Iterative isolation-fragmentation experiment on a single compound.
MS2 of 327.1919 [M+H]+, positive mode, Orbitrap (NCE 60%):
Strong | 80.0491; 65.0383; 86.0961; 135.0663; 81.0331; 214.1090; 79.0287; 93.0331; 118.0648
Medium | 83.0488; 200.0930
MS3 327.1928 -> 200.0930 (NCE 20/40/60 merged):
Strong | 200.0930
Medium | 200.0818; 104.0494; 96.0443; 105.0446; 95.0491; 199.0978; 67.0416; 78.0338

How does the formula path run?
C17H23N6O+ -(C7H13NO)-> C10H10N5+
Predicted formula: C17H22N6O
Proposed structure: N(CC(c1ccco1)N1CCCCC1)c1ccc2nnc(C)n2n1
